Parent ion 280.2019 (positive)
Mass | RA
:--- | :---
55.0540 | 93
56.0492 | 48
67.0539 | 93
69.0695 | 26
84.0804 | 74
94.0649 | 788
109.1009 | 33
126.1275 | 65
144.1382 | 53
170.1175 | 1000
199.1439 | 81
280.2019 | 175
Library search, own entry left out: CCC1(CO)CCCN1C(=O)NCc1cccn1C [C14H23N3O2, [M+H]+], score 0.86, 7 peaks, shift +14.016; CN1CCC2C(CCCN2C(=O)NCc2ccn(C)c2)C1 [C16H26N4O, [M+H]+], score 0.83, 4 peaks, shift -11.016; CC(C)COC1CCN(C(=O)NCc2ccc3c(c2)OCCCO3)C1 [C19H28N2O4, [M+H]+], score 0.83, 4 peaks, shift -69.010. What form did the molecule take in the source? [M+H]+. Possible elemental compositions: C15H25N3O2 (-0.2 ppm), C8H25N9S (-2.6 ppm), C10H26ClN7 (+2.9 ppm), C12H26FN3O3 (-4.3 ppm). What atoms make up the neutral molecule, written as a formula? C15H25N3O2. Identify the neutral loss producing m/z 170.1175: C6H10N2. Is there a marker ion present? 84.0804 = tetrahydropyridinium (piperidine type). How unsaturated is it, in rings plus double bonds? 5. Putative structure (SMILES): CCC1(CO)CCN(C(=O)NCc2cccn2C)CC1. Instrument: Orbitrap ID-X. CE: stepped or merged NCE 15/20/60.
